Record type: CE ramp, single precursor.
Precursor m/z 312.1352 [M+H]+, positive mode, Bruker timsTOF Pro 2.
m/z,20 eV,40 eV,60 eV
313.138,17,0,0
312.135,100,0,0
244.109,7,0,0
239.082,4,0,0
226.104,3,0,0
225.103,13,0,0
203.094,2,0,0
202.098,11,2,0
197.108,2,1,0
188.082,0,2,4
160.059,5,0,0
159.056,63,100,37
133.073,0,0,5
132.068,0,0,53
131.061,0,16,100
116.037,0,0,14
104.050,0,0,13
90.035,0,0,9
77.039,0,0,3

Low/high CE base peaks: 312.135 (C17H18N3O3+) / 131.061 (C8H7N2+).
- Fragment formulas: 202.098 C11H12N3O+, 159.056 C9H7N2O+, 132.068 C8H8N2+, 131.061 C8H7N2+, 116.037 C7H4N2+, 104.050 C7H6N+
- Proposed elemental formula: C17H17N3O3
- Annotated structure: Cn1cnc2cc(C(=O)N3CCOC(c4ccco4)C3)ccc21
